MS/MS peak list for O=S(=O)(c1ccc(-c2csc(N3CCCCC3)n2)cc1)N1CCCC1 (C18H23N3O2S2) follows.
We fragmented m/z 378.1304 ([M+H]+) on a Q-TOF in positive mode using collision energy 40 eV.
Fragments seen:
(188.052 6%)
(215.064 5%) = C12H11N2S+
(243.095 7%) = C14H15N2S+
(244.103 100%) = C14H16N2S+
(246.102 6%)
(260.098 2%)
(261.105 2%)
(309.073 5%) = C14H17N2O2S2+
(322.067 2%) = C14H16N3O2S2+
(378.131 85%) = C18H24N3O2S2+
